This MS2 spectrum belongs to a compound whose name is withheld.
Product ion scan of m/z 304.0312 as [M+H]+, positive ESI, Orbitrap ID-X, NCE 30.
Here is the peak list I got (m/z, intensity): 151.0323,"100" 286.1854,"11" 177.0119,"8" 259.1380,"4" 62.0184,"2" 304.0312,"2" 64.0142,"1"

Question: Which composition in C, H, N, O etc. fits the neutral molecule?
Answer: C14H10ClN3OS
Question: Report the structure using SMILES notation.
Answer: c1(NC(=O)Nc2ccccc2Cl)nc2ccccc2s1
